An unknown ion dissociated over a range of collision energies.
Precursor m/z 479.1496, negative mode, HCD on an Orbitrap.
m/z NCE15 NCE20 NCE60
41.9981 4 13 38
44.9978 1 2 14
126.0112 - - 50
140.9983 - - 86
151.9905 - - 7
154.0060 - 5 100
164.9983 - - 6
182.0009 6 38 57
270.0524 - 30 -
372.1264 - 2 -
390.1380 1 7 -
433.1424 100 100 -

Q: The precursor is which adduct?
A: [M+HCOO]-
Q: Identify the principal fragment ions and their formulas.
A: 41.9981 CNO-
Q: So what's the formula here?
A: C21H24ClFN4O3
Q: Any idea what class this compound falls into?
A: N-phenylureas
Q: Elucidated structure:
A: CC1CN(Cc2ccc(F)cc2)CCN1C(=O)COc1ccc(Cl)cc1NC(N)=O
